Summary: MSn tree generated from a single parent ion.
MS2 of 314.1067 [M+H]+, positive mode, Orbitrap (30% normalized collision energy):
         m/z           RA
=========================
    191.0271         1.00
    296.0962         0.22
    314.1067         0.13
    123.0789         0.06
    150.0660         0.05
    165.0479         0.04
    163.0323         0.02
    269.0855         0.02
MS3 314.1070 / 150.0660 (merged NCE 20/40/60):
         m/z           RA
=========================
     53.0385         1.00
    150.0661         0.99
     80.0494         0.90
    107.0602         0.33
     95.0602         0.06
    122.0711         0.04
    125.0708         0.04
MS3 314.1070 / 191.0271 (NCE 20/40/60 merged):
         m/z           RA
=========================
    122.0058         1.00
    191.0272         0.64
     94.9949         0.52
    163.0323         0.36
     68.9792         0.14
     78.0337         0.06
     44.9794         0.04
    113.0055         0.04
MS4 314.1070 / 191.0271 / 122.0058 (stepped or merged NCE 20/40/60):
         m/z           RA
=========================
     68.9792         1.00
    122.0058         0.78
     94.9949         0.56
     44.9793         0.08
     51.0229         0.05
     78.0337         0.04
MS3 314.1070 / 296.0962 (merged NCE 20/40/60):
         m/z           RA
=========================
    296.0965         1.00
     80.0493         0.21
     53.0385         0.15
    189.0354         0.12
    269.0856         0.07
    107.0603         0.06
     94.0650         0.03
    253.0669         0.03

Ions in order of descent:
C15H16N5OS+, minus C8H8N2S gives C7H8N3O+
C15H16N5OS+, minus C6H9N3 gives C9H7N2OS+
C15H16N5OS+, minus H2O gives C15H14N5S+
Q: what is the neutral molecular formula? C15H15N5OS. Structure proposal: Cc1cc(CNC(=O)c2cc(-c3cccs3)nn2C)ncn1.
